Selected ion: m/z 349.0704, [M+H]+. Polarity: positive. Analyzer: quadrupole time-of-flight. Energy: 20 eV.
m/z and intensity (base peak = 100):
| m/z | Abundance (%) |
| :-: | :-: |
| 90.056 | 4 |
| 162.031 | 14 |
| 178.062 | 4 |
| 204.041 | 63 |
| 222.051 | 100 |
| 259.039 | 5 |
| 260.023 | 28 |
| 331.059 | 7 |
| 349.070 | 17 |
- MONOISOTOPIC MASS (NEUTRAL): 348.0625
- Precursor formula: C15H14ClN4O4+
- Note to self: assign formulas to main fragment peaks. 260.023 C12H7ClN3O2+, 222.051 C9H8N3O4+, 204.041 C9H6N3O3+
- Label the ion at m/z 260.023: C12H7ClN3O2+
- Neutral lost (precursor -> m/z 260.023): C3H7NO2
- Best-fit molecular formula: C15H13ClN4O4
- Index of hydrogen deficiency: 11
- Please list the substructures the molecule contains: carboxylic acid, amide, benzene ring, aryl chloride
- Best-matching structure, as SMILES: O=C(O)CCNC(=O)c1nccnc1C(=O)Nc1ccc(Cl)cc1
